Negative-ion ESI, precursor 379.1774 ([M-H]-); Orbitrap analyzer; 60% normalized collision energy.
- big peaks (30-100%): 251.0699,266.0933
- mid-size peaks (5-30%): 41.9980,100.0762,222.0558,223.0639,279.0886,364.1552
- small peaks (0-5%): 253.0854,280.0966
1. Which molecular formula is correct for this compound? C21H24N4O3
2. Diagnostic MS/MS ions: 41.9980 = cyanate
3. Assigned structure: COc1ccc(-c2cc3nc4c(c(=O)n3[nH]2)CN(C(=O)CC(C)C)CC4)cc1
